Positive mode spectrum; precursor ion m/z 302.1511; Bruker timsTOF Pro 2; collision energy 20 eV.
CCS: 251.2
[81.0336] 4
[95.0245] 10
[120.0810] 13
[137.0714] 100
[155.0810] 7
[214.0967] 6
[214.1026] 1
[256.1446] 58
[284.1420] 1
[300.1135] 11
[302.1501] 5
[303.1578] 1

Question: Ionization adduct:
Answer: [M+H]+
Question: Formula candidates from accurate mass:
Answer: C13H26ClF2NS (-1.4 ppm), C15H24ClNO3 (-2.2 ppm), C16H19N3O3 (+3.9 ppm), C11H17F2N7O (-8.1 ppm); 30 CHNOPSFCl formulas within 10 ppm
Question: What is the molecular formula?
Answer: C16H19N3O3
Question: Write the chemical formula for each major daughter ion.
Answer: 256.1446 C15H18N3O+; 137.0714 C7H9N2O+; 120.0810 C8H10N+
Question: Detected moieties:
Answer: carboxylic acid, amide, benzene ring, pyrazole
Question: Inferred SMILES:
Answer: CC(C(=O)O)c1cccc(NC(=O)c2ccn(C(C)C)n2)c1
